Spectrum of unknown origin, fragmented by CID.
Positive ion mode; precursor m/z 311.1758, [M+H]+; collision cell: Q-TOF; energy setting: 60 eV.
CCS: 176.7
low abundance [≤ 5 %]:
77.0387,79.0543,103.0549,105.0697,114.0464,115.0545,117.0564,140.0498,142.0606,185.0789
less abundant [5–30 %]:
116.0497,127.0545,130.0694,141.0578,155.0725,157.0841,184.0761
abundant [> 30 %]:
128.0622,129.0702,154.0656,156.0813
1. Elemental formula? C19H22N2O2
2. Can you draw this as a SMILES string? Cc1cc(C(=O)N2CCC(O)(C3CC3)C2)c2nccc(C)c2c1
3. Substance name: 3-cyclopropyl-1-(4,6-dimethylquinoline-8-carbonyl)pyrrolidin-3-ol
